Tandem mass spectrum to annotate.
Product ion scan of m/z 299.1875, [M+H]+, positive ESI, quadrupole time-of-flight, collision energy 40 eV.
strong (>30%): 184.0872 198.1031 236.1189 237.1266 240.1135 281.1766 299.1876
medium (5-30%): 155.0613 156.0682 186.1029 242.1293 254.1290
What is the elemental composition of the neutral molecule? C17H22N4O
Annotated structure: CN(C)CC1(O)CCN(c2ccnc(-c3ccccc3)n2)C1
